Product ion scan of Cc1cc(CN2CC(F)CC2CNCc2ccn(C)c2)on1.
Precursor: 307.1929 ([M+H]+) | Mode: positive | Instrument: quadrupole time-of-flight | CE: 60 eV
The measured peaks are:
| m/z | rel. int. | ion |
|---|---|---|
| 67.0543 | 3 | C5H7+ |
| 78.0339 | 8 | C5H4N+ |
| 93.0572 | 8 |  |
| 94.0652 | 100 | C6H8N+ |
| 96.0440 | 3 | C5H6NO+ |
Ion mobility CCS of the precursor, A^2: 168.6
